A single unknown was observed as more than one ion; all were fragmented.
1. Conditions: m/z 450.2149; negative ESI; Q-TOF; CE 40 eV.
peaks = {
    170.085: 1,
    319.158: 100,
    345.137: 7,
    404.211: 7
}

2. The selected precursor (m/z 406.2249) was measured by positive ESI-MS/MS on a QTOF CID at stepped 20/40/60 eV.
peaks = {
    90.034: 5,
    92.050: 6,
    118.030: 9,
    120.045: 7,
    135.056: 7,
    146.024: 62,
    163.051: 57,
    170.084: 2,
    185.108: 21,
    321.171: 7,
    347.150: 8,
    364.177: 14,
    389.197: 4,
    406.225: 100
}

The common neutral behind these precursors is 405.2167 from 450.2149 as [M+HCOO]-, 405.2176 from 406.2249 as [M+H]+.
Formula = C23H27N5O2
Fragments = from the [M+H]+ precursor, 364.177 C20H22N5O2+; 185.108 C12H13N2+; 163.051 C8H7N2O2+; 146.024 C8H4NO2+; 118.030 C7H4NO+
Smiles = CC(C)n1c(C2CCCN(C(=O)c3cccc(NC(N)=O)c3)C2)nc2ccccc21
